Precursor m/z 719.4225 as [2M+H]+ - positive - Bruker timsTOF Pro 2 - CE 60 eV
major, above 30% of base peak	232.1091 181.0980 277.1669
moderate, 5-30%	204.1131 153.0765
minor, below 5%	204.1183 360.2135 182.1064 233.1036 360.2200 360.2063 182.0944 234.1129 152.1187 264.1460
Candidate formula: C17H25N7O2. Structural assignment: CCN1C(=O)CC(C(=O)NCCn2cnnc2C)C1c1cnn(C)c1C.
